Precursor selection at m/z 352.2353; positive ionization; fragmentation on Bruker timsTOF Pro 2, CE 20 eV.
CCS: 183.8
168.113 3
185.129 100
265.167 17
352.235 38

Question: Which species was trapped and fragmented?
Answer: [M+H]+
Question: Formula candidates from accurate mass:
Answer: C17H29N5O3 (+2.8 ppm), C16H33NO7 (+6.6 ppm), C17H32ClF2N3 (+7.8 ppm); 17 CHNOPSFCl formulas within 10 ppm
Question: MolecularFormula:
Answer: C17H29N5O3
Question: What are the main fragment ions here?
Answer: 265.167 C13H21N4O2+, 185.129 C9H17N2O2+, 168.113 C8H14N3O+
Question: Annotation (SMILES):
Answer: Cc1noc(C2CCN(C(=O)NC(C)C(C)N3CCOCC3)CC2)n1
